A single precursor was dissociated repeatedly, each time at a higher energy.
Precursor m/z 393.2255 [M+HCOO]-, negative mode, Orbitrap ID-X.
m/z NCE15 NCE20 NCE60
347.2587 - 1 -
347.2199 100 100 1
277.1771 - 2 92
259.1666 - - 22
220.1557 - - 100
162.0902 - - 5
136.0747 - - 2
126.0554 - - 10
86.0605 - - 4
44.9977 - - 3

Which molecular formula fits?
C17H28N6O2
Any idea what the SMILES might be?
CCCC(=O)NCC(=O)Nc1c(C)nc(N2CCN(C)CC2)nc1C
